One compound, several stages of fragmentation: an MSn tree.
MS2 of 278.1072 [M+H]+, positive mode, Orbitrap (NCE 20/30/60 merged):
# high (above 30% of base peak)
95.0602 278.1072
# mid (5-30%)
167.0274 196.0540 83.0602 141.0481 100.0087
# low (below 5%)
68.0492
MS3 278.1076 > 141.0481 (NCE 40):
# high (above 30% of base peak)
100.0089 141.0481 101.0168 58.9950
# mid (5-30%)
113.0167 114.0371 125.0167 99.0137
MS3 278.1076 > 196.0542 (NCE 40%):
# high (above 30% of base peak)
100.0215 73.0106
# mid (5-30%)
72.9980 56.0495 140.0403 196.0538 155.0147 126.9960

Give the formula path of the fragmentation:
C12H16N5OS+ -(C6H7N3O)-> C6H9N2S+
C12H16N5OS+ -(C4H6N2)-> C8H10N3OS+
1. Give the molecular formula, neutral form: C12H15N5OS
2. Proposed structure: N(c1ncc(C(=O)NCc2ccnn2C)s1)C1CC1
